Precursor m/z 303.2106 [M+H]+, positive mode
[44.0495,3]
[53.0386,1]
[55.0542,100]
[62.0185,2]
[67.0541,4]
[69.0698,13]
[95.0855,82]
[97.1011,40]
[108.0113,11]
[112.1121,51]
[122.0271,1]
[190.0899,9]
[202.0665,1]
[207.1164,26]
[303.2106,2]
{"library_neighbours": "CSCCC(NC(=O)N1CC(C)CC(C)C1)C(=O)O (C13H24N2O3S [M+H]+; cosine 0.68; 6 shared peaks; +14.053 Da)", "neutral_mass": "302.2028", "formula": "C15H30N2O2S", "smiles": "C1CCC(C(C)NCC2CCCCC2NS(C)(=O)=O)C1", "instrument": "Orbitrap ID-X", "collision_energy": "NCE 45%"}
